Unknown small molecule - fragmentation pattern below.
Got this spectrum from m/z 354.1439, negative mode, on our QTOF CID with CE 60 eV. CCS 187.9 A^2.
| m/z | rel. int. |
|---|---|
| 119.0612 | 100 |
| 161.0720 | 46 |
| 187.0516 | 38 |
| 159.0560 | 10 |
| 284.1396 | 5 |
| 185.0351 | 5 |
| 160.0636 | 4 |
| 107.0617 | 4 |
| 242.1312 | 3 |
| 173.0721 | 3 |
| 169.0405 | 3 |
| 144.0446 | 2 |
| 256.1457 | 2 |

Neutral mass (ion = [M-H]-): 354.1439 + 1.0073 = 355.1512 Da.
Accurate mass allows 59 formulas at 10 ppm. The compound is C17H20F3N3O2 (+1.2 ppm, 8 rings plus double bonds).
Assign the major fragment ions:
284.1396 C16H18N3O2-, loss of CHF3
187.0516 C10H7N2O2-, loss of C7H12F3N
185.0351 C10H5N2O2-, loss of C7H14F3N
161.0720 C9H9N2O-, loss of C8H10F3NO
160.0636 C9H8N2O-, loss of C8H11F3NO
159.0560 C9H7N2O-, loss of C8H12F3NO
119.0612 C7H7N2-, loss of C10H12F3NO2
Note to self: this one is O=C1CCc2ccc(NC(=O)C3CCN(CC(F)(F)F)CC3)cc2N1, C17H20F3N3O2.
